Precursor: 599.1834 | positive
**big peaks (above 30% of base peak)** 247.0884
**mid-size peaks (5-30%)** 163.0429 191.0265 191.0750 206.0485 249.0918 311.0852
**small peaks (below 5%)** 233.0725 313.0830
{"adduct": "[2M+Na]+", "formula": "C12H20N2O2S2", "smiles": "CC(CNC(=O)c1csc(C(C)(C)C)n1)S(C)=O", "instrument": "Bruker timsTOF Pro 2", "collision_energy": "60 eV", "ccs": "253.7"}
